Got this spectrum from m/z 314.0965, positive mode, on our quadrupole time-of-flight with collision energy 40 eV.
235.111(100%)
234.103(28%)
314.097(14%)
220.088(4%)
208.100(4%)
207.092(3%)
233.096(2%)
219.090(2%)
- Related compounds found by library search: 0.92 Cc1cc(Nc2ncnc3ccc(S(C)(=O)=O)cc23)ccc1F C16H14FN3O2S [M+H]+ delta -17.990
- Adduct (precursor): [M+H]+
- Neutral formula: C16H15N3O2S
- The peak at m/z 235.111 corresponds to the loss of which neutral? CH3O2S
- Annotated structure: Cc1cccc(Nc2ncnc3ccc(S(C)(=O)=O)cc23)c1
